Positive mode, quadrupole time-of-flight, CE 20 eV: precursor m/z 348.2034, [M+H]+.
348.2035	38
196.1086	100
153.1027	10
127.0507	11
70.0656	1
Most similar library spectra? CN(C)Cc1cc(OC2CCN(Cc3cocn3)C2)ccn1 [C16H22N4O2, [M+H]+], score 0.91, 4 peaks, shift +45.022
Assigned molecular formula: C17H25N5O3
Molecular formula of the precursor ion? C17H26N5O3+
Key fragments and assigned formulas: 196.1086 C9H14N3O2+, 153.1027 C8H13N2O+, 127.0507 C5H7N2O2+
Output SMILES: CN(C)Cc1cc(OC2CCN(CCN3C(=O)CNC3=O)C2)ccn1
